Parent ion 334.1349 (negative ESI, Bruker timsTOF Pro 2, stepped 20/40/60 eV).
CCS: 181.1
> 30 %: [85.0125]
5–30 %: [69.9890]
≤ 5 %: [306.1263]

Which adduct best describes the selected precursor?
[M-H]-
Identify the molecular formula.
C15H21N5O2S
Determine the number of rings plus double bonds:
8
SMILES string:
CCc1nnsc1C(=O)NC1CCOC1c1c(C)nn(C)c1C
Proper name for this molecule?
4-ethyl-N-[(2R,3S)-2-(1,3,5-trimethyl-1H-pyrazol-4-yl)oxolan-3-yl]-1,2,3-thiadiazole-5-carboxamide
